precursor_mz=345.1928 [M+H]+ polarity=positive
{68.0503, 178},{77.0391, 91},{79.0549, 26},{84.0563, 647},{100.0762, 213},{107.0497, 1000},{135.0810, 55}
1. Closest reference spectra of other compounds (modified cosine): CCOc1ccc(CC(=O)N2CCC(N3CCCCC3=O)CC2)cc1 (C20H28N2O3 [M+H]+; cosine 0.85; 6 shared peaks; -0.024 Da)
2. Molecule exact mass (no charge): 344.1848
3. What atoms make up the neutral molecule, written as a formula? C18H24N4O3
4. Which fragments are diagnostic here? 107.0497 = hydroxybenzyl, 77.0391 = phenyl
5. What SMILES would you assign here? CCOc1ccc(CC(=O)N2CC(OC)CC2c2nncn2C)cc1
6. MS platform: Bruker timsTOF Pro 2
7. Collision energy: 60 eV
8. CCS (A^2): 181.8
